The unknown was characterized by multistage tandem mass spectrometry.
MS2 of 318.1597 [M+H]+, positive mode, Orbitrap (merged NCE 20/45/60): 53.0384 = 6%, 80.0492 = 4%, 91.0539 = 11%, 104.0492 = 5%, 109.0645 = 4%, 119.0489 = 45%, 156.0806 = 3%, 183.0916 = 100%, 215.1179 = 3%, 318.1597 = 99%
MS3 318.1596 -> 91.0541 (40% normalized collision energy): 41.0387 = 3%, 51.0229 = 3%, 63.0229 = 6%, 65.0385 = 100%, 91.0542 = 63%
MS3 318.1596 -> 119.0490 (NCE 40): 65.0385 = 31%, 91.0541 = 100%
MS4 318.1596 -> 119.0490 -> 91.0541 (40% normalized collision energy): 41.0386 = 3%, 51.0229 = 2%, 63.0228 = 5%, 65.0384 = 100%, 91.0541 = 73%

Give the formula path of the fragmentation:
C20H20N3O+ -(C13H13N3O)-> C7H7+
C20H20N3O+ -(C12H13N3)-> C8H7O+ -(CO)-> C7H7+
1. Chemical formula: C20H19N3O
2. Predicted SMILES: Cc1ccccc1C(=O)NCCc1cnc(-c2ccccc2)nc1
3. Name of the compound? 2-methyl-N-(2-(2-phenylpyrimidin-5-yl)ethyl)benzamide
